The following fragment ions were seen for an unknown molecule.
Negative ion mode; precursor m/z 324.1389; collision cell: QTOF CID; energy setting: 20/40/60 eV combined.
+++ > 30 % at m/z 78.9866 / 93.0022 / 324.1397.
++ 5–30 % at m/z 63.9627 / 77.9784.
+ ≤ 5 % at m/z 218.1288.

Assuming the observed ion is [M-H]-, M is 324.1389 + 1.0073 = 325.1462 Da.
Mass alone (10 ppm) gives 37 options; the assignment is C15H23N3O3S, error +0.5 ppm, RDBE 6.
Can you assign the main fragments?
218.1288 C12H16N3O-, loss of C3H6O2S
93.0022 C2H5O2S-, loss of C13H17N3O
78.9866 CH3O2S-, loss of C14H19N3O
77.9784 CH2O2S-, loss of C14H20N3O
63.9627 O2S-, loss of C15H22N3O
Structure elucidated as CS(=O)(=O)CCNC(=O)c1ccc(N2CCC(C)CC2)nc1; its formula is C15H23N3O3S.
